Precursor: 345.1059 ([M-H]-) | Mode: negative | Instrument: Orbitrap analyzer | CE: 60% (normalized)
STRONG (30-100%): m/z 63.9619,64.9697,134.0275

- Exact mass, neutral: 346.1133
- Which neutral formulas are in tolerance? C13H22N4O3S2 (-0.5 ppm), C14H28Cl2O3S (-1.3 ppm), C21H18N2OS (-2.3 ppm), C13H17ClF2N6O (+3.3 ppm); 44 CHNOPSFCl formulas within 5 ppm
- Write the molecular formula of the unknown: C13H22N4O3S2
- Which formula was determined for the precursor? C13H21N4O3S2-
- Annotation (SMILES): CSCC(C)(O)CNc1ccc(S(=O)(=O)NCC2CC2)nn1
